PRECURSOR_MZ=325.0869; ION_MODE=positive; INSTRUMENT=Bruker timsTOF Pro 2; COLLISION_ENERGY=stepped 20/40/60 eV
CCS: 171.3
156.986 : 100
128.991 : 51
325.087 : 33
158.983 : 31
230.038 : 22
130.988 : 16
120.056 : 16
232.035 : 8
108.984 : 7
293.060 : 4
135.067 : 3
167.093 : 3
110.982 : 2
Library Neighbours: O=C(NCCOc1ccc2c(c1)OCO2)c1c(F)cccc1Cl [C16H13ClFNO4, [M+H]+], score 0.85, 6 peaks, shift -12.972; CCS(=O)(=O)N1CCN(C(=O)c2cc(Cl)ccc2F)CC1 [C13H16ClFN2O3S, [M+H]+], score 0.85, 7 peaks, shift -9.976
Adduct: [M+H]+
Formula: C14H14ClFN4O2
Smiles: COC1CC(c2ncn[nH]2)N(C(=O)c2ccc(F)c(Cl)c2)C1
